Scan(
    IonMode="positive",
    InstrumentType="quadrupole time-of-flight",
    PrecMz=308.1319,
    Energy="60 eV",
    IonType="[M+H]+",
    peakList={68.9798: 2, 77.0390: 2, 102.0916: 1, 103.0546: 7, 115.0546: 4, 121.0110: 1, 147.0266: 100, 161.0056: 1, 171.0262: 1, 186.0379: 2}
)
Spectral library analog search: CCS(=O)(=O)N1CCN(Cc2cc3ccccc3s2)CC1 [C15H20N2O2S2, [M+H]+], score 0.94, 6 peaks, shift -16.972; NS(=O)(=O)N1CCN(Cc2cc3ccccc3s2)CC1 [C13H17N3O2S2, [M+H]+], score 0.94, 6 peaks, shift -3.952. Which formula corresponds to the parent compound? C16H21NO3S. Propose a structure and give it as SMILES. CCN(CC(OC)OC)C(=O)Cc1csc2ccccc12.
